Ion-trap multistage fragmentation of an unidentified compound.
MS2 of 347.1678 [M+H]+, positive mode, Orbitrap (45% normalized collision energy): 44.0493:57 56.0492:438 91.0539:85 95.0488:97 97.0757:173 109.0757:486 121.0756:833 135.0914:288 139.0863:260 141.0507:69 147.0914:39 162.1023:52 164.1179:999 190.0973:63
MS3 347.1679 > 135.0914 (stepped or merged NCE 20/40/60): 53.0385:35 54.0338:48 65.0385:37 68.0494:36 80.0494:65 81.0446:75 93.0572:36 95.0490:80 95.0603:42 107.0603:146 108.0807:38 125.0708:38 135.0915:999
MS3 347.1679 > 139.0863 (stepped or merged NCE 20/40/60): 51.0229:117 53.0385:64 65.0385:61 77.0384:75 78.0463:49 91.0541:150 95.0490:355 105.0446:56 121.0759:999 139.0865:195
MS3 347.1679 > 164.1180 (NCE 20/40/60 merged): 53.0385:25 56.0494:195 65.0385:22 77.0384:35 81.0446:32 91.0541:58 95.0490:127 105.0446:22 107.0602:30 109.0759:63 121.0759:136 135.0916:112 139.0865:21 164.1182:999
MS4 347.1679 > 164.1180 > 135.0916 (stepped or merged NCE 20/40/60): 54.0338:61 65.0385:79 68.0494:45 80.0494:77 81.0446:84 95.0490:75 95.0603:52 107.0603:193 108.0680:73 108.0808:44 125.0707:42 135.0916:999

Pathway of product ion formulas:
C18H21F2N4O+ -(C10H10F2N2O)-> C8H11N2+
C18H21F2N4O+ -(C9H7F2NO)-> C9H14N3+ -(CH3N)-> C8H11N2+
formula	C18H20F2N4O
smiles	O=C(NC(c1ccccc1)C(F)F)N1CCn2nc(C3CC3)cc2C1
